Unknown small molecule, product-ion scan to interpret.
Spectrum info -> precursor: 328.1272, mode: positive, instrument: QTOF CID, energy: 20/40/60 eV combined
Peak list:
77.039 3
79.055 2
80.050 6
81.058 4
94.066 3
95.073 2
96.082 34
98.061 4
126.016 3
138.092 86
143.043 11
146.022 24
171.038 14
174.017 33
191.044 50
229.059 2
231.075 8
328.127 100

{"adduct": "[M+H]+", "neutral_mass": "327.1195", "precursor_ion": "C15H17F3N3O2+", "fragments": "191.044 C7H6F3N2O+; 174.017 C7H3F3NO+; 96.082 C6H10N+", "formula": "C15H16F3N3O2", "rdbe": "8", "name": "N-[2-(3,5-dimethyl-1,2-oxazol-4-yl)propan-2-yl]-6-(trifluoromethyl)pyridine-3-carboxamide", "smiles": "Cc1noc(C)c1C(C)(C)NC(=O)c1ccc(C(F)(F)F)nc1"}
